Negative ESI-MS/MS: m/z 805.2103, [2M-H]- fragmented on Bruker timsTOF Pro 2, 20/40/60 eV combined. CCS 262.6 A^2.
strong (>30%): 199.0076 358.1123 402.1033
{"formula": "C20H21NO6S", "smiles": "O=C(O)C1(c2ccccc2)CCN(S(=O)(=O)c2ccc3c(c2)OCCO3)CC1"}
